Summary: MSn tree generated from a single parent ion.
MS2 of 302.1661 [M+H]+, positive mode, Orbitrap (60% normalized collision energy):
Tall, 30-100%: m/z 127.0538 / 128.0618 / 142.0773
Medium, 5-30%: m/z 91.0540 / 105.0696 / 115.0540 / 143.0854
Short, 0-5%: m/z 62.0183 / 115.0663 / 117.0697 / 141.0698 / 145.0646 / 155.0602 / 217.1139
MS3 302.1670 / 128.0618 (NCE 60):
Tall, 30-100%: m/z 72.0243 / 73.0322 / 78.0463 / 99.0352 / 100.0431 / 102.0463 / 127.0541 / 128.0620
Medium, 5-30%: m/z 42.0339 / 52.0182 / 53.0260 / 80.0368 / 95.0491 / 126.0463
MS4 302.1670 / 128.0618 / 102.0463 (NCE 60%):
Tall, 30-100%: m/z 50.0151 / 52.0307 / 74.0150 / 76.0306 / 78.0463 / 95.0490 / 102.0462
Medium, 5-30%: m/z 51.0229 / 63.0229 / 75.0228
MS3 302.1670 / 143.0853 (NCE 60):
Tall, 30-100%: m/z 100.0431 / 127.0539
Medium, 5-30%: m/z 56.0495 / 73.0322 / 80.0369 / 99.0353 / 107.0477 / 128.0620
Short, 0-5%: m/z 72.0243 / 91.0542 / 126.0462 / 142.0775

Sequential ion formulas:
C17H21FN3O+, minus C12H14O gives C5H7FN3+, minus C2H2 gives C3H5FN3+
C17H21FN3O+, minus C6H10FN3O gives C11H11+
{"formula": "C17H20FN3O", "smiles": "CCc1ncnc(NCC2(c3ccccc3)CC(O)C2)c1F"}
